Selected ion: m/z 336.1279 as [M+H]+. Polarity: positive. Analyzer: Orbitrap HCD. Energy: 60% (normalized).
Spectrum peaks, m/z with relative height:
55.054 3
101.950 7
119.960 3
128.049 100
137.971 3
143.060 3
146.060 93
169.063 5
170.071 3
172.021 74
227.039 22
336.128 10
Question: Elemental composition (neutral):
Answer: C18H17N5S
Question: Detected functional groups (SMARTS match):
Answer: benzene ring, pyridine
Question: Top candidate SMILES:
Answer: c1ccc2nc(-c3nn4c(C5CCCCC5)nnc4s3)ccc2c1
